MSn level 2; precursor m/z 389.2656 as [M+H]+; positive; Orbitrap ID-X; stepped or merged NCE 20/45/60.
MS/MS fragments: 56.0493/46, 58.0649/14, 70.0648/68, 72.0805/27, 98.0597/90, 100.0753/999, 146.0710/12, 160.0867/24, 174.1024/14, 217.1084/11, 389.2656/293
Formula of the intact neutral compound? C20H32N6O2
Give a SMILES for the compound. CN1CC(c2ccnc(N)n2)C2(C1)CN(C(=O)C(C)(C)CN1CCOCC1)C2
